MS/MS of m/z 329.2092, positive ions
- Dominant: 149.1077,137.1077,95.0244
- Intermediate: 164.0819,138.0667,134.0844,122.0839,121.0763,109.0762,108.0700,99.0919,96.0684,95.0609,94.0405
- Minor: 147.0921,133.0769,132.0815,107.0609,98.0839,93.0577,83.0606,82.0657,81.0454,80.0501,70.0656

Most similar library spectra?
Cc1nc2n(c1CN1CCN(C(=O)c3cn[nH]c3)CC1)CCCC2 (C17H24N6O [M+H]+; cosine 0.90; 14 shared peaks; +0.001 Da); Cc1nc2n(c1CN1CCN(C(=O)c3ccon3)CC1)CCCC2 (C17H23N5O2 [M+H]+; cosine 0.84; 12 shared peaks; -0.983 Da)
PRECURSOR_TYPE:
[M+H]+
Predicted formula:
C17H24N6O
In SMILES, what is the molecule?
Cc1nc2n(c1CN1CCN(C(=O)c3cc[nH]n3)CC1)CCCC2
Instrument:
Bruker timsTOF Pro 2
Which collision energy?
60 eV
CCS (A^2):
185.4
